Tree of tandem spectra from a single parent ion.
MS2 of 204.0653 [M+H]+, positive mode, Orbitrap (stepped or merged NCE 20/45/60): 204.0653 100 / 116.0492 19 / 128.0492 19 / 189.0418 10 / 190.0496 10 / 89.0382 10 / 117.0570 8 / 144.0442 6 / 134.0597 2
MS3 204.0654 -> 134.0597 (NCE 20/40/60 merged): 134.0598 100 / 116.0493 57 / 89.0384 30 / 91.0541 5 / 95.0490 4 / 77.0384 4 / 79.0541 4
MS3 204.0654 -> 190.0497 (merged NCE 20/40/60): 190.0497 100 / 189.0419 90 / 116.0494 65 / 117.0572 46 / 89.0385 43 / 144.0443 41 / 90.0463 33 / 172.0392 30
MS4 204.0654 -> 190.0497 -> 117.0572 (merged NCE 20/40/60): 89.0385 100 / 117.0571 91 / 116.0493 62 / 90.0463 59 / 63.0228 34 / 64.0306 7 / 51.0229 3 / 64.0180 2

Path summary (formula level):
C11H10NO3+ -(CH2)-> C10H8NO3+ -(C2HO3)-> C8H7N+
formula: C11H9NO3
class: Organoheterocyclic compounds > Quinolines and derivatives
smiles: COc1cc(C(=O)O)c2ccccc2n1
